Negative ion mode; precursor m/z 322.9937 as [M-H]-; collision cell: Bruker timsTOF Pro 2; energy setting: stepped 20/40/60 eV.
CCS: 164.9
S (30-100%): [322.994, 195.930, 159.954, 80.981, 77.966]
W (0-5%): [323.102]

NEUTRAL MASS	324.0005
CANDIDATE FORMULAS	C10H13ClN2O4S2 (+1.4 ppm), C10H7F3N2O5S (-5.6 ppm), C7H8F4N2O6S (-9.1 ppm), C7H12F3N2O3PS2 (+9.5 ppm), C10H6Cl2N8O (-9.8 ppm); 107 CHNOPSFCl formulas within 10 ppm
FORMULA	C10H13ClN2O4S2
PRECURSOR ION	C10H12ClN2O4S2-
GROUPS	amide, sulfonamide, thiophene, aryl chloride
SMILES	NS(=O)(=O)c1sc(Cl)cc1C(=O)NCC1CCCO1
